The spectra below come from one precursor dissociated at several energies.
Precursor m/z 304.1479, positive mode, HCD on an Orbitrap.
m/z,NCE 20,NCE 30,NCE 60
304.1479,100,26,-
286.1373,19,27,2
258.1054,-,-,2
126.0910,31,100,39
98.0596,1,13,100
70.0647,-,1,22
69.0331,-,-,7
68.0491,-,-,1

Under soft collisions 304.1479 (C16H22N3OS+) leads; under hard collisions 98.0596 (C5H8NO+) leads.
Precursor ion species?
[M+H]+
Neutral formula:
C16H21N3OS
Can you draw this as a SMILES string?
CCc1cccc2sc(NCCCN3CCCC3=O)nc12
So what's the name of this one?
1-{3-[(4-ethyl-1,3-benzothiazol-2-yl)amino]propyl}pyrrolidin-2-one
